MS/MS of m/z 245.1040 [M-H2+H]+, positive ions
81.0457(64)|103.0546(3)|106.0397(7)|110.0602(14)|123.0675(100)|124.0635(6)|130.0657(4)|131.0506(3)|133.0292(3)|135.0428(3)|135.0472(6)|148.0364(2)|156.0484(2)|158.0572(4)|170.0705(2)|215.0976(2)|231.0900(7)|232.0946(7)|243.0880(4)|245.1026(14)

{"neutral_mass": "246.1117", "formula": "C12H14N4O2", "groups": "amide, piperidine, furan", "smiles": "O=C(c1ccoc1)N1CCCCC1c1nc[nH]n1", "name": "1-(furan-3-carbonyl)-2-(1H-1,2,4-triazol-3-yl)piperidine", "instrument": "Bruker timsTOF Pro 2", "collision_energy": "40 eV", "ccs": "158.8"}
